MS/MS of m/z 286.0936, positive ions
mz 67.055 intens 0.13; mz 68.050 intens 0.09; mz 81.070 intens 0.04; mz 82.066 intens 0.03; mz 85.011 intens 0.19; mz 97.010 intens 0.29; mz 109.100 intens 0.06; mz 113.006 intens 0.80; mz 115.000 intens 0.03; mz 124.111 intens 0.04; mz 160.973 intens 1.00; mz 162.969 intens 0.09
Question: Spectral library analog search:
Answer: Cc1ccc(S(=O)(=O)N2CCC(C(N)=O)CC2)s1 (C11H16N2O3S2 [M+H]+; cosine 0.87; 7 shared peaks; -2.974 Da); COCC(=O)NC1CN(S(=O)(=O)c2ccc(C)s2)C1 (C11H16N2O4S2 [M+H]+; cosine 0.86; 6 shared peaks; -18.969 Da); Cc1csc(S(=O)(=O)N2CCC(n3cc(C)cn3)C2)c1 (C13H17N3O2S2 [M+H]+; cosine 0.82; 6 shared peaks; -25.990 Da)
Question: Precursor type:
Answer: [M+H-H2O]+
Question: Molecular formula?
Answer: C13H21NO3S2
Question: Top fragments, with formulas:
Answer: 160.973 C5H5O2S2+, 97.010 C5H5S+, 85.011 C4H5S+
Question: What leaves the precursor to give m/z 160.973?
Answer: C8H15N
Question: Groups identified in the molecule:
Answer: alcohol; sulfonamide; thiophene
Question: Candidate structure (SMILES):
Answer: Cc1ccc(S(=O)(=O)NCC2(CO)CCCCC2)s1
Question: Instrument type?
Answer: Bruker timsTOF Pro 2
Question: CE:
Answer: 40 eV
Question: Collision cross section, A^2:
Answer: 158.7
